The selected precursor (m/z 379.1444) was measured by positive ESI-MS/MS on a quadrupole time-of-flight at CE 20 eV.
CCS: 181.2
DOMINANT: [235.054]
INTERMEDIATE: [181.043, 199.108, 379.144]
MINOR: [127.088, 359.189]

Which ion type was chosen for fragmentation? [M+H]+
If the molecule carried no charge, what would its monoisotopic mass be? 378.1362
State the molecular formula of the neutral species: C17H22N4O4S
Parent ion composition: C17H23N4O4S+
MS2 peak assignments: 235.054 C11H11N2O2S+, 199.108 C9H15N2O3+, 181.043 C8H9N2OS+
What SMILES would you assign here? Cc1sc2ncn(CCC(=O)N3CCC(O)(C(N)=O)CC3)c(=O)c2c1C
Identify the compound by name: 1-(3-{5,6-dimethyl-4-oxo-3H,4H-thieno[2,3-d]pyrimidin-3-yl}propanoyl)-4-hydroxypiperidine-4-carboxamide
